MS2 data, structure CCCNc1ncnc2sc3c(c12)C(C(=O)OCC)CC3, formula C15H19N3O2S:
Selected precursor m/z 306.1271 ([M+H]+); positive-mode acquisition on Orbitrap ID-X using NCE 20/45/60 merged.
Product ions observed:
strong (>30%): 232.0904 [C12H14N3S+] 306.1273 [C15H20N3O2S+]
medium (5-30%): 190.0433 [C9H8N3S+] 191.0510 [C9H9N3S+] 278.0960 [C13H16N3O2S+]
weak (<5%): 58.0649 [C3H8N+] 109.0444 175.0325 [C9H7N2S+]
